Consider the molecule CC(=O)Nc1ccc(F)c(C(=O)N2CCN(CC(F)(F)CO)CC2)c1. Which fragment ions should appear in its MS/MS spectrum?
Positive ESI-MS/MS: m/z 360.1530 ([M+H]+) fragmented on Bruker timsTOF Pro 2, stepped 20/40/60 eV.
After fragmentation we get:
mass/charge	Relative intensity (%)	ion
83.030	7	C2H5F2O+
110.041	17	C3H6F2NO+
111.025	6
138.036	7
139.020	3
152.052	7
180.047	100
223.088	2
249.105	2
317.112	8	C14H16F3N2O3+
360.154	84	C16H21F3N3O3+
Ion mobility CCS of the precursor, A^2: 173.6
